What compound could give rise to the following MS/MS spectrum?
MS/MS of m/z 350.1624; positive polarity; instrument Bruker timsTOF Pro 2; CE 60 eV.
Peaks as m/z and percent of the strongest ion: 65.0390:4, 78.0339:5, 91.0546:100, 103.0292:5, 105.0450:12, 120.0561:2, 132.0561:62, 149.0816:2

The [M+H]+ assignment implies a neutral mass of 350.1624 - 1.0073 = 349.1551 Da.
Of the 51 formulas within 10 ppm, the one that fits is C19H19N5O2 (+3.6 ppm, RDBE 13).
Peak-by-peak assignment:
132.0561 C7H6N3+, loss of C12H14N2O2
105.0450 C6H5N2+, loss of C13H15N3O2
103.0292 C6H3N2+, loss of C13H17N3O2
91.0546 C7H7+, loss of C12H13N5O2; benzyl/tropylium
78.0339 C5H4N+, loss of C14H16N4O2
Portions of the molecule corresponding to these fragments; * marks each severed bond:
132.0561 *Cc1nc2cccnc2[nH]1
91.0546 *Cc1ccccc1
Final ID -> O=C(NCc1nc2cccnc2[nH]1)C1CC(=O)N(Cc2ccccc2)C1 | C19H19N5O2
